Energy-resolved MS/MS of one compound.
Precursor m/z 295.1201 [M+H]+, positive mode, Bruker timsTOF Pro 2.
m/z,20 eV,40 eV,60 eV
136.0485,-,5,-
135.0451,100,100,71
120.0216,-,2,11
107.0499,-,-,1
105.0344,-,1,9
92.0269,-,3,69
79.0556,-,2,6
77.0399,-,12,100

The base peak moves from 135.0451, C8H7O2+, at the lowest energy to 77.0399, C6H5+, at the highest.
Product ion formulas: 135.0451 C8H7O2+, 77.0399 C6H5+. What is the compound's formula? C16H14N4O2. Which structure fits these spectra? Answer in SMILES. COc1ccccc1C(=O)Nc1ccccc1-c1nnc[nH]1. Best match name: 2-methoxy-N-[2-(4H-1,2,4-triazol-3-yl)phenyl]benzamide.
